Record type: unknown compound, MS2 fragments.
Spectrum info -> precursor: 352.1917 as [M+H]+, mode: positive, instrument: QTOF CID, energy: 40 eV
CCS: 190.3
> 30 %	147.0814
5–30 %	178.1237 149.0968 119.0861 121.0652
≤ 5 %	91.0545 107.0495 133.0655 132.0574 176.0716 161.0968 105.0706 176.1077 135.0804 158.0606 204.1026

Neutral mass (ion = [M+H]+): 352.1917 - 1.0073 = 351.1844 Da.
The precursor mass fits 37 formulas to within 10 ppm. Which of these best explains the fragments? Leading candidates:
C19H26FNO4 -0.5 ppm, 100%
C15H25N7OS +0.8 ppm, 100%
C22H25NO3 +2.8 ppm, 100%
Coverage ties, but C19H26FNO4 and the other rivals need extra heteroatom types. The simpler C22H25NO3 is right (+2.8 ppm; RDBE 11).
My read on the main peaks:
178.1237 C11H16NO+, loss of C11H10O2
149.0968 C10H13O+, loss of C12H13NO2
147.0814 C10H11O+, loss of C12H15NO2
121.0652 C8H9O+, loss of C14H17NO2
119.0861 C9H11+, loss of C13H15NO3
Record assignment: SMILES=CCOc1ccc2c(c1)CN(C(=O)C1CCCc3c(O)cccc31)CC2; formula=C22H25NO3
